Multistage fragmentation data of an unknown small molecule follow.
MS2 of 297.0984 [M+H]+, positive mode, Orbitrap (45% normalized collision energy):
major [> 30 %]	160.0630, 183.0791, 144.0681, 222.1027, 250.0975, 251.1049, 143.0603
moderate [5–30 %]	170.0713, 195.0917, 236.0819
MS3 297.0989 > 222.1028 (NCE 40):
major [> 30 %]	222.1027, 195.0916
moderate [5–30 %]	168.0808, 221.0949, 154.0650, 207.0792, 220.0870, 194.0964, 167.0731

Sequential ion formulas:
C15H13N4O3+ -(CHNO3)-> C14H12N3+
Which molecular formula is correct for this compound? C15H12N4O3
Predicted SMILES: Cc1cc([N+](=O)[O-])cnc1Oc1ccc(-n2cccn2)cc1
